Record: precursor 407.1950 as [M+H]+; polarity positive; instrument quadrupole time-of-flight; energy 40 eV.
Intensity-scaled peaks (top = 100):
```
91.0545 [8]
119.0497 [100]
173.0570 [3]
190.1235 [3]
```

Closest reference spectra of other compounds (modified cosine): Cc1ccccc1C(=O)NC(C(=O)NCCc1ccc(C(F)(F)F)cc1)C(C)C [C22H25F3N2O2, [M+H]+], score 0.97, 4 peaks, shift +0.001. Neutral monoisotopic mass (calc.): 406.1868. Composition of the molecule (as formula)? C22H25F3N2O2. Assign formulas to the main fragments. 119.0497 C8H7O+, 91.0545 C7H7+. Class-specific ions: 91.0545 = benzyl/tropylium. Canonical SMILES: Cc1ccccc1C(=O)NC(C(=O)NC(C)c1cccc(C(F)(F)F)c1)C(C)C. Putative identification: 3-methyl-2-[(2-methylphenyl)formamido]-N-{1-[3-(trifluoromethyl)phenyl]ethyl}butanamide.
